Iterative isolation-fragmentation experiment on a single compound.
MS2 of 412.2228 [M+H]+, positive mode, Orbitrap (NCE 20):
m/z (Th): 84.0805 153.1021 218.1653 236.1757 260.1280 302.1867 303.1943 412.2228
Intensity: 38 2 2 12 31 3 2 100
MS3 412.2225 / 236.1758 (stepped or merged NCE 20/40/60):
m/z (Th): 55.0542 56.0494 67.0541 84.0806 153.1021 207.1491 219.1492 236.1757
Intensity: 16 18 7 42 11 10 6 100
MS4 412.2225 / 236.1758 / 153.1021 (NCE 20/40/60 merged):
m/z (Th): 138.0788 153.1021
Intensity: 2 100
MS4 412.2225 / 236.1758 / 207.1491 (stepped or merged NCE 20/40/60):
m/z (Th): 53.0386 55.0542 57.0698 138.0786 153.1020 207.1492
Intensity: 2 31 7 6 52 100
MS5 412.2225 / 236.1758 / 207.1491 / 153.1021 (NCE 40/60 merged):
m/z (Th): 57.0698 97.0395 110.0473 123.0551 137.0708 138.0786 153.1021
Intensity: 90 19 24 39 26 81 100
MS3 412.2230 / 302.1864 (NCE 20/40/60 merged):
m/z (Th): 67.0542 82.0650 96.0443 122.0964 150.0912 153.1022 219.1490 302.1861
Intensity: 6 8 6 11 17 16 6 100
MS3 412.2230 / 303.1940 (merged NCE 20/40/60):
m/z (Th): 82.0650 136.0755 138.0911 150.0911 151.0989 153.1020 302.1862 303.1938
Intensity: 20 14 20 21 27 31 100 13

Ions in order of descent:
C23H30N3O4+, minus C10H8O3 gives C13H22N3O+, minus C5H9N gives C8H13N2O+
C23H30N3O4+, minus C10H8O3 gives C13H22N3O+, minus CH3N gives C12H19N2O+, minus C4H6 gives C8H13N2O+
C23H30N3O4+, minus C6H6O2 gives C17H24N3O2+
Question: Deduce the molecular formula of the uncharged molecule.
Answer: C23H29N3O4
Question: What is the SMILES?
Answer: CC(C)(C)c1ccc(OCC2CCN(C(=O)CC3COc4ccccc4O3)C2)nn1
Question: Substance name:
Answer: 1-(3-{[(6-tert-butylpyridazin-3-yl)oxy]methyl}pyrrolidin-1-yl)-2-(2,3-dihydro-1,4-benzodioxin-2-yl)ethan-1-one
